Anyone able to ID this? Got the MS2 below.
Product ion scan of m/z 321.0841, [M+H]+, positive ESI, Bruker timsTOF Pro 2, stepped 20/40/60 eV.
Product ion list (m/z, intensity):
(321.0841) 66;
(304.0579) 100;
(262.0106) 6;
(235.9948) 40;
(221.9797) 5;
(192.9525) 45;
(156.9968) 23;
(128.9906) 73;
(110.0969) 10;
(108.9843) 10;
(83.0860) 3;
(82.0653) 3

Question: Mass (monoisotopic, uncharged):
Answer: 320.0762
Question: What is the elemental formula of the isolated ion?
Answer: C13H19ClFN2O2S+
Question: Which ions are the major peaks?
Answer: 304.0579 C13H16ClFNO2S+, 262.0106 C10H10ClFNO2S+, 235.9948 C8H8ClFNO2S+, 221.9797 C7H6ClFNO2S+, 192.9525 C6H3ClFO2S+, 128.9906 C6H3ClF+, 110.0969 C7H12N+, 108.9843 C6H2Cl+
Question: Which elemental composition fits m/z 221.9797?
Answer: C7H6ClFNO2S+
Question: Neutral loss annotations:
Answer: H3N (ammonia) to 304.0579
Question: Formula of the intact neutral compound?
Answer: C13H18ClFN2O2S
Question: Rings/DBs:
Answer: 5
Question: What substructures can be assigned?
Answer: primary amine, sulfonamide, benzene ring, piperidine, aryl fluoride, aryl chloride
Question: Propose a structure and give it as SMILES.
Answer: CC(N)C1CCCN(S(=O)(=O)c2cc(F)ccc2Cl)C1
